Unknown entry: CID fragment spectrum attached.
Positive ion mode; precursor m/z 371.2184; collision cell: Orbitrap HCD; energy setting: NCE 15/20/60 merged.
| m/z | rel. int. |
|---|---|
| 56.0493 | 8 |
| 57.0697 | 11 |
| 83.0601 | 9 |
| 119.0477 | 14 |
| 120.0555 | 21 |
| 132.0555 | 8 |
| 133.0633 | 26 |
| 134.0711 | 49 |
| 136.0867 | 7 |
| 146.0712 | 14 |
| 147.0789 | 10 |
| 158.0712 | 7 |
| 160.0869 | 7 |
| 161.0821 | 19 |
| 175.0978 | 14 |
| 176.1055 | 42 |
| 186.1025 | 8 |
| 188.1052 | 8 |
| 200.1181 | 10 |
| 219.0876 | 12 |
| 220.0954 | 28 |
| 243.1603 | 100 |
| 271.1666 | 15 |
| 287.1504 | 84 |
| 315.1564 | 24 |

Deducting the [M+H]+ adduct from the precursor gives 371.2184 - 1.0073 = 370.2111 Da.
5 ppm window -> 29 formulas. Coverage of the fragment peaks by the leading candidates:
C14H27ClN10 +0.7 ppm, 48%
C19H26N6O2 -1.6 ppm, 100%
C10H28FN10O2P -1.9 ppm, 77%
C16H27FN6O3 -4.7 ppm, 53%
C17H25F3N6 +5.0 ppm, 73%
Going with C19H26N6O2 here - most fragments fit it, -1.6 ppm off, RDBE 10.
Main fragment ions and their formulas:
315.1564 C15H19N6O2+, loss of butene (C4H8)
271.1666 C14H19N6+, loss of a Boc group, as isobutene + CO2 (C5H8O2)
200.1181 C12H14N3+, loss of C7H13N3O2
186.1025 C11H12N3+, loss of C8H15N3O2
160.0869 C9H10N3+, loss of C10H17N3O2
158.0712 C9H8N3+, loss of C10H19N3O2
83.0601 C4H7N2+, loss of C15H20N4O2
57.0697 C4H9+, loss of C15H18N6O2; butyl cation
56.0493 C3H6N+, loss of C16H21N5O2
Output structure CC(C)(C)OC(=O)N1CCN(c2cccc(-n3cc(C4CC4)nn3)n2)CC1, formula C19H26N6O2.
